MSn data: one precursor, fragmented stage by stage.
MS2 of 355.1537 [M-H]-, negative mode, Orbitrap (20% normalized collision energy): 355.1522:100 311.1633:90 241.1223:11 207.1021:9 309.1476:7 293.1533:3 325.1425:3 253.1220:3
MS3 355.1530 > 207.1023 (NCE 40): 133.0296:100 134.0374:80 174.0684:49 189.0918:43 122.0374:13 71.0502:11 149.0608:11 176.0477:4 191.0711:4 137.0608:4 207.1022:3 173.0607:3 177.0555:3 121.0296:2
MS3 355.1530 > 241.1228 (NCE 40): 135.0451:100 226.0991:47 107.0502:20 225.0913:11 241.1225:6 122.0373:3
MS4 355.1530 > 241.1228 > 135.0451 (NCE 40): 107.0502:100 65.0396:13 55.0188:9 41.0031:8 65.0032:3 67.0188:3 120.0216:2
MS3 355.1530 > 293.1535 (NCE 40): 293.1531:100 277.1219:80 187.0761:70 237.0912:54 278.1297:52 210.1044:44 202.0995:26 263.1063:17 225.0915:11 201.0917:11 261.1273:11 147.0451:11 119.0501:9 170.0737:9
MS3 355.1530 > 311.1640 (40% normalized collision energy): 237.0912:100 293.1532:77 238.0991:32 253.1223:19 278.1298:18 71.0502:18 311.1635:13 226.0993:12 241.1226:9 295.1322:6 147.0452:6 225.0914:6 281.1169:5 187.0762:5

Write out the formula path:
C21H23O5- -(C9H8O2)-> C12H15O3-
C21H23O5- -(C5H6O3)-> C16H17O2- -(C8H10)-> C8H7O2-
C21H23O5- -(CH2O3)-> C20H21O2-
C21H23O5- -(CO2)-> C20H23O3-
Question: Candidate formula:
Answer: C21H24O5
Question: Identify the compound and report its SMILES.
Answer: COc1cc(CCc2ccccc2)c(C(=O)O)c2c1CC(C(C)(C)O)O2
